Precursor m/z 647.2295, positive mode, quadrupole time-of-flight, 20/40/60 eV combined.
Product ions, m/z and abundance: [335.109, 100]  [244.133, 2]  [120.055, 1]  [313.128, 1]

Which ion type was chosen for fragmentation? [2M+Na]+. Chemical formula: C14H15F3N4O. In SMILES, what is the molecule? Cn1ccc(NC(=O)NC(C)(c2ccccc2)C(F)(F)F)n1.
